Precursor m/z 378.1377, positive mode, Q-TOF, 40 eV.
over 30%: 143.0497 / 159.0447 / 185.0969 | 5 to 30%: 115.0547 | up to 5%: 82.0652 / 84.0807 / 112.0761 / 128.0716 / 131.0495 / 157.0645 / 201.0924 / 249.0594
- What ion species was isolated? [M+H]+
- Give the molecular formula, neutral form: C19H23NO5S
- Structure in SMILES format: CCCOc1ccc(S(=O)(=O)N2CCC(C(=O)O)CC2)c2ccccc12
